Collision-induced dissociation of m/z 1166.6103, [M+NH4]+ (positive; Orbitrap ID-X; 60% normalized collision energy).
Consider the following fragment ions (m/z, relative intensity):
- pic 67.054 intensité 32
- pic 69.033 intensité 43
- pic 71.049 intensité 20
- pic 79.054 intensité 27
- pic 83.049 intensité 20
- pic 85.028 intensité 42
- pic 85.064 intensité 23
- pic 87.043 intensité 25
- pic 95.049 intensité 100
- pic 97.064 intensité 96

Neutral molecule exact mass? 1148.5767. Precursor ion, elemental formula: C59H92NO22+. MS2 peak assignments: 87.043 C4H7O2+, 85.028 C4H5O2+, 79.054 C6H7+, 69.033 C4H5O+, 67.054 C5H7+. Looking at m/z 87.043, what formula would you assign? C4H7O2+. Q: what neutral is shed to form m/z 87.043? C55H85NO20. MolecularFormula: C59H88O22. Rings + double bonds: 16. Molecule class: Steroidal glycosides. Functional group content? ester, alcohol, methoxy, glycoside, benzene ring, steroid-type tetracycle. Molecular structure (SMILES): COC1CC(OC2CCC3(C)C(=CCC4C3C(OC(C)=O)C(OC(=O)C=Cc3ccccc3)C3(C)C(C(C)O)CCC43O)C2)OC(C)C1OC1CC(OC)C(OC2OC(C)C(OC3OC(CO)C(O)C(O)C3O)C(OC)C2O)C(C)O1.
